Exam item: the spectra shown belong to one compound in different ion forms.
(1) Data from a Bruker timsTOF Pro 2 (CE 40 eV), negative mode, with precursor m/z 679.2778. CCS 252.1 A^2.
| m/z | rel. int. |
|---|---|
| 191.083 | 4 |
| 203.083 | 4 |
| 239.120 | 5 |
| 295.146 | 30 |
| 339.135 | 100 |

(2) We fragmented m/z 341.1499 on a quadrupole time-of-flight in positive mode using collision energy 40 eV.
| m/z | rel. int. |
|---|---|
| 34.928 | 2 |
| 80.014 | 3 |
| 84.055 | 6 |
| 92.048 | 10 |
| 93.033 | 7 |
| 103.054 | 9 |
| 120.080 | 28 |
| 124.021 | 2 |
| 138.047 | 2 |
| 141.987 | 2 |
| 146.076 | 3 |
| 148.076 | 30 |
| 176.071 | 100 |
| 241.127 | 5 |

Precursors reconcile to 340.1425 from 679.2778 as [2M-H]-; 340.1426 from 341.1499 as [M+H]+.
Question: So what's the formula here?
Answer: C19H20N2O4
Question: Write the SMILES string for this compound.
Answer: CCC(=O)Nc1cccc(C(=O)NC(Cc2ccccc2)C(=O)O)c1
